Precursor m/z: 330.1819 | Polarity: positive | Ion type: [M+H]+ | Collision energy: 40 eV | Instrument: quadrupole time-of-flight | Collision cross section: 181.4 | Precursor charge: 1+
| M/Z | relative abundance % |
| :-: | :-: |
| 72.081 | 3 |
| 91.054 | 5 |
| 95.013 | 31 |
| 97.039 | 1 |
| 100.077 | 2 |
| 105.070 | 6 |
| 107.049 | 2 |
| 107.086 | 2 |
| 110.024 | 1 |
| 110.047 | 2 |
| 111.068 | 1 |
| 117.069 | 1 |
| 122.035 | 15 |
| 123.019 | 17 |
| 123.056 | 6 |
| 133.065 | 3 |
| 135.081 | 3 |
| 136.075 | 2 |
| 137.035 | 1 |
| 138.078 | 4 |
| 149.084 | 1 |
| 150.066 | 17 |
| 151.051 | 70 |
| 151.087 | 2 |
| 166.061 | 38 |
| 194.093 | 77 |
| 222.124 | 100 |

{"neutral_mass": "329.1739", "formula": "C18H23N3O3", "smiles": "CCN(CCOc1ccccc1C)C(=O)c1ccc(=O)n(CC)n1"}
